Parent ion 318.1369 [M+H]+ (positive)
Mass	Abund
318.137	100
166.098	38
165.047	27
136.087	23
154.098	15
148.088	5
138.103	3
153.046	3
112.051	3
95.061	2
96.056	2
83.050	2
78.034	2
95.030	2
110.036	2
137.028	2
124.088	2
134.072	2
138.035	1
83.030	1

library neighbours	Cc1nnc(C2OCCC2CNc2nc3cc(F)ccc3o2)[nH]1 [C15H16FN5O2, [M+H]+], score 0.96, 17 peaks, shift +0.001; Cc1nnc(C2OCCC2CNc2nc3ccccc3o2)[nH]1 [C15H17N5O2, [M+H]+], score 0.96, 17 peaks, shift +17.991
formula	C15H16FN5O2
fragments	165.047 C8H6FN2O+, 153.046 C7H6FN2O+, 138.103 C7H12N3+, 136.087 C7H10N3+, 112.051 C4H6N3O+
smiles	Cc1nnc(C2OCCC2CNc2nc3c(F)cccc3o2)[nH]1
name	4-fluoro-N-{[(2S,3S)-2-(5-methyl-4H-1,2,4-triazol-3-yl)oxolan-3-yl]methyl}-1,3-benzoxazol-2-amine
instrument	Bruker timsTOF Pro 2
collision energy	stepped 20/40/60 eV
ccs	166.6
